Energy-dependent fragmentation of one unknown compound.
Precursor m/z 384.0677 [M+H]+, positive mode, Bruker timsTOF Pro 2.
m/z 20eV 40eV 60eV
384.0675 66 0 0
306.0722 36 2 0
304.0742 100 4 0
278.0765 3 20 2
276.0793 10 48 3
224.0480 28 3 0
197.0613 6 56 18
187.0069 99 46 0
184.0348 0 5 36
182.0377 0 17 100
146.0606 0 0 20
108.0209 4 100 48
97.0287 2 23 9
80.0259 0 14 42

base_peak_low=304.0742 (C16H15ClNO3+); base_peak_high=182.0377 (C9H9ClNO+)
Formula	C17H18ClNO5S
Smiles	COc1ccc(Cl)c2c1N(C(=O)c1ccc(CS(C)(=O)=O)o1)CCC2
